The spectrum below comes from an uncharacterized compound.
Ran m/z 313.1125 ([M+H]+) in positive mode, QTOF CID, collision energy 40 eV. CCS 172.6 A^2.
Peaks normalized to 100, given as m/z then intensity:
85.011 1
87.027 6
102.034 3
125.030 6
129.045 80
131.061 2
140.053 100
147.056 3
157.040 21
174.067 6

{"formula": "C16H16N4OS", "smiles": "CCc1cnc(CCNC(=O)c2nccc3cccnc23)s1"}
